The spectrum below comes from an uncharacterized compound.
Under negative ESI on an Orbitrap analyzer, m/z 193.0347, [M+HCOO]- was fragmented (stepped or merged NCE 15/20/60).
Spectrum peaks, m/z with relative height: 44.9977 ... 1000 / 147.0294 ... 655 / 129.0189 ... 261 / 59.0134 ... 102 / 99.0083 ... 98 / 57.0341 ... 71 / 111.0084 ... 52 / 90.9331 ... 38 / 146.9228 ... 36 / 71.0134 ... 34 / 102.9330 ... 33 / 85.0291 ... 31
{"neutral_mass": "148.0372", "formula": "C5H8O5", "groups": "lactone, alcohol", "name": "D-Ribono-1,4-lactone", "smiles": "OC1C(CO)OC(=O)C1O", "reported_from": "Austrocedrus chilensis"}
